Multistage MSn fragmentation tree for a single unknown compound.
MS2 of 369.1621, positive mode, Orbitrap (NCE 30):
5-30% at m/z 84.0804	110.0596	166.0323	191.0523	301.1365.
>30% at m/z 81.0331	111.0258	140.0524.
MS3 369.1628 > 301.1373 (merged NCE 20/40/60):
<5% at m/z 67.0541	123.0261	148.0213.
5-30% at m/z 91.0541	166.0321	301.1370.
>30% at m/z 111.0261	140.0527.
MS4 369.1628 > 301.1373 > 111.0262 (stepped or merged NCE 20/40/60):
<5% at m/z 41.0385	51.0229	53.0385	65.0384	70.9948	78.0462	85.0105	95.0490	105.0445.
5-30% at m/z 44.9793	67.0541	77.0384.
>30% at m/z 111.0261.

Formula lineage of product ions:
C21H25N2O2S+ -(C4H4O)-> C17H21N2OS+ -(C11H14N2O)-> C6H7S+
Adduct	[M+H]+
Formula	C21H24N2O2S
Smiles	O=C(NCCCc1ccccc1)N(CCc1cccs1)Cc1ccco1
